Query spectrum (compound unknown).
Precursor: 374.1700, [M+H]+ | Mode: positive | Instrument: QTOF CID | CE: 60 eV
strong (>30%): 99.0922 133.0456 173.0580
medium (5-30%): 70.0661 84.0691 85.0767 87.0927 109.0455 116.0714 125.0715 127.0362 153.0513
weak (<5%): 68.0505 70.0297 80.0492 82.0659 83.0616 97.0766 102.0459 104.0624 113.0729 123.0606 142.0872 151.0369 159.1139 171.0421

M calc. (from [M+H]+): 374.1700 - 1.0073 = 373.1627 Da
Taking C17H22F3N3O3 from the 74 candidates at 10 ppm (+3.7 ppm error, RDBE 7).
Subformula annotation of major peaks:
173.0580 C9H8F3+, loss of C8H15N3O3
153.0513 C9H7F2+, loss of C8H16FN3O3
125.0715 C6H9N2O+, loss of C11H14F3NO2
116.0714 C5H10NO2+, loss of C12H13F3N2O
99.0922 C5H11N2+, loss of C12H12F3NO3
87.0927 C4H11N2+, loss of C13H12F3NO3
85.0767 C4H9N2+, loss of C13H14F3NO3
84.0691 C4H8N2+, loss of C13H15F3NO3
70.0661 C4H8N+, loss of C13H15F3N2O3
Answer: 4-(2-methoxyacetyl)-N-{[2-methyl-4-(trifluoromethyl)phenyl]methyl}piperazine-1-carboxamide; C17H22F3N3O3; COCC(=O)N1CCN(C(=O)NCc2ccc(C(F)(F)F)cc2C)CC1
